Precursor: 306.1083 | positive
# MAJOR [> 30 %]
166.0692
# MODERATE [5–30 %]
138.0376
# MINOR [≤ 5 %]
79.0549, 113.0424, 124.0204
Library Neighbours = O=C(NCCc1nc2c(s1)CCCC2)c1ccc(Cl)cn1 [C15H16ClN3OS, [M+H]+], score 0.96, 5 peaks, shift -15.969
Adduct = [M+H]+
Neutral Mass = 305.0998
Candidate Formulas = C15H16FN3OS (+4.0 ppm), C14H18ClF2NO2 (+5.3 ppm), C17H14F3NO (-5.7 ppm), C18H15N3S (+7.7 ppm), C10H16F5N3S (+8.2 ppm); 45 CHNOPSFCl formulas within 10 ppm
Formula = C15H16FN3OS
Fragments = 138.0376 C7H8NS+
Name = 5-fluoro-N-[2-(4,5,6,7-tetrahydro-1,3-benzothiazol-2-yl)ethyl]pyridine-3-carboxamide
Smiles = O=C(NCCc1nc2c(s1)CCCC2)c1cncc(F)c1
Instrument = Bruker timsTOF Pro 2
Collision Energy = 40 eV
Ccs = 172.9
